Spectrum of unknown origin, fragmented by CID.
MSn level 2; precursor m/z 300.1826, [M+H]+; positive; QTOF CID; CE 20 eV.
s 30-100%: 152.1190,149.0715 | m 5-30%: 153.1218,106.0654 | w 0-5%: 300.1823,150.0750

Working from [M+H]+: M = 300.1826 - 1.0073 = 299.1753 Da.
Even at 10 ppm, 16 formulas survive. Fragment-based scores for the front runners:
C13H22FN5O2 -1.4 ppm, 94%
C16H21N5O +2.4 ppm, 94%
C14H26N3O2P -3.1 ppm, 94%
Parsimony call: C16H21N5O (+2.4 ppm, RDBE 9) beats C13H22FN5O2, which covers the fragments equally but needs more heteroatom kinds.
Identify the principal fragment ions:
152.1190 C8H14N3+, loss of C8H8N2O
149.0715 C8H9N2O+, loss of C8H13N3
106.0654 C7H8N+, loss of C9H14N4O
Give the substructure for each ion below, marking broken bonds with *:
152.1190 *N1CCC(c2nccn2C)C1
149.0715 *C(=O)NC(C)c1ccccn1
106.0654 *C(C)c1ccccn1
What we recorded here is 3-(1-methyl-1H-imidazol-2-yl)-N-[(1S)-1-(pyridin-2-yl)ethyl]pyrrolidine-1-carboxamide, with formula C16H21N5O and SMILES CC(NC(=O)N1CCC(c2nccn2C)C1)c1ccccn1.
Some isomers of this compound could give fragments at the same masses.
